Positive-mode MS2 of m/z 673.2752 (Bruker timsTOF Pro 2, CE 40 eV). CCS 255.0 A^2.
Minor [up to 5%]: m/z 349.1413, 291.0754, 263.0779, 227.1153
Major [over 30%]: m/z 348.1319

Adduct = [2M+Na]+
Formula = C18H19N3O3
Fragments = 348.1319 C18H19N3NaO3+; 291.0754 C17H11N2O3+
Groups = amide, benzene ring, pyridine
Smiles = O=C(NC(Cc1ccccc1)C(=O)NC1CC1)c1cccnc1O
